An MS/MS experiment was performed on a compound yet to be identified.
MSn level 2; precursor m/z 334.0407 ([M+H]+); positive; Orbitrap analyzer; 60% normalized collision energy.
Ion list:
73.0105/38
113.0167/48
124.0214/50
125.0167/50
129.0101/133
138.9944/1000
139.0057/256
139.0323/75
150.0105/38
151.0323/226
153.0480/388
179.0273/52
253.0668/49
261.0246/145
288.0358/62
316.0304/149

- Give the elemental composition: C15H12ClN3O2S
- Predicted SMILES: Cc1nc2scc(C)n2c(=O)c1NC(=O)c1ccc(Cl)cc1
